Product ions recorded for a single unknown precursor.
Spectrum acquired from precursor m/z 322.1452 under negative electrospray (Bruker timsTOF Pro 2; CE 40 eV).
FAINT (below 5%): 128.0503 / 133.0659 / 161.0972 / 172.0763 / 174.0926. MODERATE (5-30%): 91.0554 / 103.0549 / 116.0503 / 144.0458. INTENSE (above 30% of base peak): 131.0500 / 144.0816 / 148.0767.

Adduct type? [M-H]-
Mass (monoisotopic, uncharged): 323.1521
State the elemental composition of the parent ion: C20H20NO3-
Annotate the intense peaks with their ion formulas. 148.0767 C9H10NO-, 144.0816 C10H10N-, 131.0500 C9H7O-, 103.0549 C8H7-, 91.0554 C7H7-
Annotate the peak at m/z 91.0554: C7H7-
Lost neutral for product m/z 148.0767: C11H10O2
Neutral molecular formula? C20H21NO3
Determine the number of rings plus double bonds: 11
Groups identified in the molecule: carboxylic acid; amide; benzene ring
Q: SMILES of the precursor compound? C1(CC)c2ccccc2CN1C(=O)CCc1ccccc1C(=O)O
